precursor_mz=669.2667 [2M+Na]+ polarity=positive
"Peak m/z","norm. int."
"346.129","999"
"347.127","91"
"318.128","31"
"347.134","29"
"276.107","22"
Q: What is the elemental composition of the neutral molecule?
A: C17H17N5O2
Q: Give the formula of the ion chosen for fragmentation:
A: C34H34N10NaO4+
Q: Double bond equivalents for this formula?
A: 12
Q: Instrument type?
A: Bruker timsTOF Pro 2
Q: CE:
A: 40 eV
Q: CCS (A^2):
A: 274.5
